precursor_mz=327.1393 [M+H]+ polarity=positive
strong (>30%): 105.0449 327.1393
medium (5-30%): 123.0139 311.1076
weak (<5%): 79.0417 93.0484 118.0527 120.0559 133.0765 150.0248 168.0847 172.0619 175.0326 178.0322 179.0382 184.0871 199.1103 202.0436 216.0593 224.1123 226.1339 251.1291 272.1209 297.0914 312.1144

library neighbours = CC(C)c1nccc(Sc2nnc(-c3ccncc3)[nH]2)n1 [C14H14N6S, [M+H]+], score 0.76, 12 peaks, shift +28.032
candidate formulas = C16H18N6S (+2.0 ppm), C14H25Cl2FN2O (-2.4 ppm), C8H19F5N6S (+2.5 ppm), C12H18N6O5 (-5.7 ppm); 53 CHNOPSFCl formulas within 10 ppm
formula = C16H18N6S
fragments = 312.1144 C15H16N6S+; 311.1076 C15H15N6S+; 79.0417 C5H5N+
smiles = Cc1cc(Sc2nnc(-c3ccncc3)[nH]2)nc(C(C)(C)C)n1
instrument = Bruker timsTOF Pro 2
collision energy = 20/40/60 eV combined
ccs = 188.0
